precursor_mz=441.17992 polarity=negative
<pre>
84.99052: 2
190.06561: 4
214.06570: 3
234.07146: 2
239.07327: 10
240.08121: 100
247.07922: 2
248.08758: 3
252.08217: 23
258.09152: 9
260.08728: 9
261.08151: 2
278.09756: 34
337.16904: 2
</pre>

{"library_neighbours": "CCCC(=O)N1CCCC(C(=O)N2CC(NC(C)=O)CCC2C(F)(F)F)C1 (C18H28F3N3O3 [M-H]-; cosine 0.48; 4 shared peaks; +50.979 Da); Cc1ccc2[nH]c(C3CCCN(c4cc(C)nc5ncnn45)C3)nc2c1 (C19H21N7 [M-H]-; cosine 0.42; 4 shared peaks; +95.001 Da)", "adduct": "[M-H]-", "formula": "C25H25F3N2O2", "precursor_ion": "C25H24F3N2O2-", "class": "Alkaloids and derivatives > Harmala alkaloids", "smiles": "CC1Cc2c([nH]c3ccccc23)C(c2c(F)cc(C=CC(=O)O)cc2F)N1CC(C)(C)F", "instrument": "Orbitrap ID-X", "collision_energy": "NCE 60%"}
